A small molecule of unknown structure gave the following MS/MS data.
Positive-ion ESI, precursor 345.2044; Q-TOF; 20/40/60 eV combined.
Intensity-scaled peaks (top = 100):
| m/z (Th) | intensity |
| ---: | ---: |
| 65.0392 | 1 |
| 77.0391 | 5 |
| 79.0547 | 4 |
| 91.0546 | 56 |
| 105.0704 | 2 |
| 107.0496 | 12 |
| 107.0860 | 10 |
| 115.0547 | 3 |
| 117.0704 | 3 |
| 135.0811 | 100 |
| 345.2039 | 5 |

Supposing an [M+H]+ ion, M works out to 345.2044 - 1.0073 = 344.1971 Da.
Taking C17H24N6O2 from the 37 candidates at 10 ppm (+3.0 ppm error, RDBE 9).
So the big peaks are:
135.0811 C9H11O+, loss of C8H14N6O
107.0860 C8H11+, loss of C9H14N6O2
107.0496 C7H7O+, loss of C10H18N6O
91.0546 C7H7+, loss of C10H18N6O2; benzyl/tropylium
79.0547 C6H7+, loss of C11H18N6O2
77.0391 C6H5+, loss of C11H20N6O2; phenyl
Assign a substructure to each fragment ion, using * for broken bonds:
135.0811 *Cc1ccccc1OCC
91.0546 *Cc1ccccc1*
79.0547 *c1ccccc1*
77.0391 *c1ccccc1*
The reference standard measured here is 1-{4-[(2-ethoxyphenyl)methyl]-2-methylpiperazin-1-yl}-2-(1H-1,2,3,4-tetrazol-1-yl)ethan-1-one, C17H24N6O2, CCOc1ccccc1CN1CCN(C(=O)Cn2cnnn2)C(C)C1.
